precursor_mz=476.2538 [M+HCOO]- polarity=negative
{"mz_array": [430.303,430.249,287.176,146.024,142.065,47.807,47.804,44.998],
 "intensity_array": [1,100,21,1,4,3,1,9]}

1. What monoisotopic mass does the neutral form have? 431.2573
2. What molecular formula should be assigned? C27H33N3O2
3. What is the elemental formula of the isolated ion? C28H34N3O4-
4. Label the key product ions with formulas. 430.249 C27H32N3O2-, 287.176 C17H23N2O2-, 142.065 C10H8N-
5. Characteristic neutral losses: CH2O2 (formic acid from the adduct) to 430.249
6. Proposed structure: CC(C)CCNC(=O)C1(C)CCc2ccccc2C(=O)N1CCc1c[nH]c2ccccc12
7. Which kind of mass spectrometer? Orbitrap ID-X
8. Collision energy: NCE 20
